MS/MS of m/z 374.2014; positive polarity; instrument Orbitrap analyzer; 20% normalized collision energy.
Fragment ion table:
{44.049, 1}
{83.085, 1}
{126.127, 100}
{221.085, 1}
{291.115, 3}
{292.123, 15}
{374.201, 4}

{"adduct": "[M+H]+", "neutral_mass": "373.1936", "formula": "C19H27N5OS", "rdbe": "9", "smiles": "CN(Cc1nc(-c2ccc(N3CCSCC3)nc2)no1)C1CCCCC1"}
